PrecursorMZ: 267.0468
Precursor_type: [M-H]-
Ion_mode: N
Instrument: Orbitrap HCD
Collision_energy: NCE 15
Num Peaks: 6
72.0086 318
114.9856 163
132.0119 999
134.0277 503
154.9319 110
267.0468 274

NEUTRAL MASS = 268.0551
PRECURSOR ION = C8H15N2O4S2-
FRAGMENTS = 134.0277 C4H8NO2S-; 132.0119 C4H6NO2S-; 72.0086 C2H2NO2-
FORMULA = C8H16N2O4S2
RDBE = 2
CLASS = Carboxylic acids and derivatives / Amino acids, peptides, and analogues
NP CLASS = Amino acids and Peptides / Small peptides / Aminoacids
GROUPS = carboxylic acid; primary amine
SMILES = O=C(O)C(N)CCSSCCC(N)C(=O)O
MAIN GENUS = Homo
